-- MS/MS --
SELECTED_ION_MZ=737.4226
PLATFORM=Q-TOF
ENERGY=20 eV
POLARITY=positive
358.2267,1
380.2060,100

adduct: [2M+Na]+
formula: C19H27N5O2
precursor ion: C38H54N10NaO4+
fragments: 380.2060 C19H27N5NaO2+
